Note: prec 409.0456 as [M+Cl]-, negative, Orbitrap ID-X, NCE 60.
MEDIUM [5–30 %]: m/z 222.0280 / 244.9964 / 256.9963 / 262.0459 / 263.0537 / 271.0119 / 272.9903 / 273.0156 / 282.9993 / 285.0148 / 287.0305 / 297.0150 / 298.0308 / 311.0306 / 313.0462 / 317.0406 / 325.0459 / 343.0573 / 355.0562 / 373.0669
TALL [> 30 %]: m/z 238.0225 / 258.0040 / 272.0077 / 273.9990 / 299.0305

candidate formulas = C15H14ClF3N4O2 (+1.2 ppm), C12H19N6O2PS2 (+3.6 ppm), C15H17ClF2N4OS (-4.7 ppm); 84 CHNOPSFCl formulas within 5 ppm
formula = C15H14ClF3N4O2
precursor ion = C15H14Cl2F3N4O2-
neutral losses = ClH (hydrogen chloride) to 373.0669
rdbe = 9
smiles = Cc1[nH]c2c(N3CCOC(CO)C3)c(C#N)c(C(F)(F)F)nc2c1Cl
